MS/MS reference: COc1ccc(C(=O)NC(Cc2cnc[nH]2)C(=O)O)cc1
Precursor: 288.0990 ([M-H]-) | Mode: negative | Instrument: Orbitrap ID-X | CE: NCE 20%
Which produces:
msms <- data.frame(x = c(41.9980, 67.0295, 81.0450, 93.0449, 137.0345, 150.0549, 151.0388, 190.0495, 226.0969, 244.1073, 270.0865, 288.0971),
  intensity = c(2, 9, 10, 19, 3, 31, 13, 20, 9, 80, 10, 100))
